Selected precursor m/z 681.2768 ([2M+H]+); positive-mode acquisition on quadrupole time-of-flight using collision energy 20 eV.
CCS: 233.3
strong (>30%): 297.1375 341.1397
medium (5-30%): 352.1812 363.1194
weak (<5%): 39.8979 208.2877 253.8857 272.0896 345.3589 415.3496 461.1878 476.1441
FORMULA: C18H17FN4O2
RDBE: 12
